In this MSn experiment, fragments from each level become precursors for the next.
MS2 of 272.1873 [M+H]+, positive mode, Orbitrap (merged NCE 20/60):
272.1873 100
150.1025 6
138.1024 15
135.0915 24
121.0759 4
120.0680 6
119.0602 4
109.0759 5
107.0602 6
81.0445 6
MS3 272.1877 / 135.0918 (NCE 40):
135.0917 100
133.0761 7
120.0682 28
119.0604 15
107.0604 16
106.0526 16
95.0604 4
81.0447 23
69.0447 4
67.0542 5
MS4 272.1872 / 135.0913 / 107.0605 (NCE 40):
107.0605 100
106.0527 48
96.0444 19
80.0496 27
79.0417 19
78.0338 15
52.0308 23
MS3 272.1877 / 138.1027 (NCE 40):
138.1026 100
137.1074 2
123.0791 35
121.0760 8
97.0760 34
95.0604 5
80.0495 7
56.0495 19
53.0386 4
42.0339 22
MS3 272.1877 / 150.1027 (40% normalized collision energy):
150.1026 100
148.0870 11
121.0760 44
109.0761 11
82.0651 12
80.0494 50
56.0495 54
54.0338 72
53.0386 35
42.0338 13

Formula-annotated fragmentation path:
C15H22N5+, minus C7H11N3 gives C8H11N2+, minus C2H4 gives C6H7N2+
C15H22N5+, minus C8H10N2 gives C7H12N3+
C15H22N5+, minus C7H10N2 gives C8H12N3+
formula: C15H21N5
smiles: CCc1cc(N2CCC(c3ncc[nH]3)CC2)nc(C)n1
